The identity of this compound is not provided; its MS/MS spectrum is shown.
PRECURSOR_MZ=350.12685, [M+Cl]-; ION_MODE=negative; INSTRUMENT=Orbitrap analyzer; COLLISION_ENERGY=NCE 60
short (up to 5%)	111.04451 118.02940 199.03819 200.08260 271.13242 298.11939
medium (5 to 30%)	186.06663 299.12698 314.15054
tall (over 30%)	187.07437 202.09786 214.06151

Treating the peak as [M+Cl]- leaves a neutral of 350.12685 - 34.9694 = 315.1574 Da.
Candidates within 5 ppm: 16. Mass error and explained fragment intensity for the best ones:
C9H25N5O5S -0.6 ppm, 98%
C10H18FN9O2 +2.2 ppm, 81%
C17H21N3O3 -2.7 ppm, 99%
C10H21N9OS -4.9 ppm, 94%
Highest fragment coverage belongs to C17H21N3O3, which deviates by -2.7 ppm and has RDBE 9.
Main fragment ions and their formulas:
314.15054 C17H20N3O3-, loss of hydrogen chloride (ClH)
299.12698 C16H17N3O3-, loss of CH4Cl
214.06151 C11H8N3O2-, loss of C6H13ClO
202.09786 C11H12N3O-, loss of C6H9ClO2
200.08260 C11H10N3O-, loss of C6H11ClO2
187.07437 C10H9N3O-, loss of C7H12ClO2
186.06663 C10H8N3O-, loss of C7H13ClO2
111.04451 C6H7O2-, loss of C11H14ClN3O
Annotated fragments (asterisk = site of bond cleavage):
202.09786 *Nc1cc(-c2cccc(OC)c2)nn1C
200.08260 *Nc1cc(-c2cccc(OC)c2)nn1C
111.04451 *C(=O)C1CCOCC1
The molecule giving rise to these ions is N(C(=O)C1CCOCC1)c1cc(-c2cccc(OC)c2)nn1C (C17H21N3O3).
